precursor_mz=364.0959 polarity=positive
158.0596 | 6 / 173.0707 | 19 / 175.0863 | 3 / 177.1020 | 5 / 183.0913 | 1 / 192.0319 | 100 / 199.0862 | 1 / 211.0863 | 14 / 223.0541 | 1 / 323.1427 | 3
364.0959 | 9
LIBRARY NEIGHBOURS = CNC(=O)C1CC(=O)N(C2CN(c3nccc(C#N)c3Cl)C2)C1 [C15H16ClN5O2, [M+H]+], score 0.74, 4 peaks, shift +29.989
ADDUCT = [M+H]+
NEUTRAL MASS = 363.0887
FORMULA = C19H14ClN5O
SMILES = N#Cc1cnc(N2CC(n3nc(-c4ccccc4)ccc3=O)C2)c(Cl)c1
INSTRUMENT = Orbitrap ID-X
COLLISION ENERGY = NCE 30%
